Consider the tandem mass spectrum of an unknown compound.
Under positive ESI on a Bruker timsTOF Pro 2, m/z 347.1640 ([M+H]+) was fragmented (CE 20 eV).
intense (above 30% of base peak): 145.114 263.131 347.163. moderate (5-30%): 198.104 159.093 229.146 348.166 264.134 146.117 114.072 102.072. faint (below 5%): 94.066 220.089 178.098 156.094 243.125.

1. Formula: C16H19FN6O2
2. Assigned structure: Cc1nc(CN2CC(F)CC2CN(C)C(=O)c2cc(C#N)c[nH]2)no1
